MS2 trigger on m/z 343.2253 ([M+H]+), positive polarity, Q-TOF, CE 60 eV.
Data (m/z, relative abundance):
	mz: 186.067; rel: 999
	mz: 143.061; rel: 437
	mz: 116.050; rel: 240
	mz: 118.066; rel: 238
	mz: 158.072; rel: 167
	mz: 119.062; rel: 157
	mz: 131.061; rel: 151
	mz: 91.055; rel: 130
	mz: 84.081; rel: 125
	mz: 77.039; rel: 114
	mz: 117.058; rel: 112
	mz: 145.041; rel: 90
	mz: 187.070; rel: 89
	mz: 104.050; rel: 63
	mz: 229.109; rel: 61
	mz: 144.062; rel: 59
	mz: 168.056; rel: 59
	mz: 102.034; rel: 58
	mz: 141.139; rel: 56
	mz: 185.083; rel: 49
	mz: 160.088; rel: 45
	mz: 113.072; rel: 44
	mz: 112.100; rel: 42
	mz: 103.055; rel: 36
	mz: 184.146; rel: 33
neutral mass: 342.2168
fragments: 229.109 C12H13N4O+, 186.067 C10H8N3O+, 168.056 C10H6N3+, 158.072 C9H8N3+, 143.061 C9H7N2+, 141.139 C8H17N2+, 84.081 C5H10N+, 77.039 C6H5+
diagnostic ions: 77.039 = phenyl
formula: C18H26N6O
rdbe: 9
name: 1-[2-(4-ethylpiperazin-1-yl)ethyl]-3-(1-phenyl-1H-pyrazol-3-yl)urea
smiles: CCN1CCN(CCNC(=O)Nc2ccn(-c3ccccc3)n2)CC1
